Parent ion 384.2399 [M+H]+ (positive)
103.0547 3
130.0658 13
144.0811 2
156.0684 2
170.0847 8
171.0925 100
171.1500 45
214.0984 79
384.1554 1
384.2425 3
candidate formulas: C21H29N5O2 (+1.3 ppm), C16H30ClN9 (+3.5 ppm), C17H37NO6S (-4.0 ppm), C16H27F2N9 (-8.2 ppm), C19H39Cl2NO2 (-8.2 ppm); 34 CHNOPSFCl formulas within 10 ppm
formula: C21H29N5O2
smiles: Cn1ccnc1C(NC(=O)N1CCN(CC2CCCO2)CC1)c1ccccc1
instrument: Bruker timsTOF Pro 2
collision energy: 20/40/60 eV combined
ccs: 191.3
